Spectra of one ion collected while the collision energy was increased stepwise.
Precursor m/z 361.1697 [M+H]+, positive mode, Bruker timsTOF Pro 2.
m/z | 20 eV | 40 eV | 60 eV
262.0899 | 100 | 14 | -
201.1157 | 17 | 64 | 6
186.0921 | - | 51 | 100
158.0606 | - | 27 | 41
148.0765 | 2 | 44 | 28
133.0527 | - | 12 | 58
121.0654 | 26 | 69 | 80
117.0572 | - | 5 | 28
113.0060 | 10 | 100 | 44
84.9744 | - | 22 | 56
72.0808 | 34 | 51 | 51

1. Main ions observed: 186.0921 C12H12NO+, 158.0606 C10H8NO+, 148.0765 C9H10NO+, 121.0654 C8H9O+, 117.0572 C8H7N+, 72.0808 C4H10N+
2. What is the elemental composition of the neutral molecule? C18H24N4O2S
3. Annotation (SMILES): CCc1nnsc1C(=O)NCC(c1ccc(OC)cc1)N1CCCC1
